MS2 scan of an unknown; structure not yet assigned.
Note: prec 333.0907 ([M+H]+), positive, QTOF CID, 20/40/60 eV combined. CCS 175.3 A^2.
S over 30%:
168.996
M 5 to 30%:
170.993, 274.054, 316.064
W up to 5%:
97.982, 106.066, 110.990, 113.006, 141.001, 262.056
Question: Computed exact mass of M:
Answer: 332.0831
Question: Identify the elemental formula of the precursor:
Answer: C16H17N2O4S+
Question: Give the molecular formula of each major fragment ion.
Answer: 316.064 C16H14NO4S+, 274.054 C14H12NO3S+, 168.996 C7H5O3S+, 141.001 C6H5O2S+, 97.982 C4H2OS+
Question: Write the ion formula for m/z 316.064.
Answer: C16H14NO4S+
Question: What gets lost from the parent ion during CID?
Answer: H3N (ammonia) to 316.064
Question: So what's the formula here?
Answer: C16H16N2O4S
Question: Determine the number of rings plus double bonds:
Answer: 10
Question: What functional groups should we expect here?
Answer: ester, amide, methoxy, benzene ring, thiophene
Question: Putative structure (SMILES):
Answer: COC(=O)c1ccc(C(=O)N(CCC(N)=O)c2ccccc2)s1
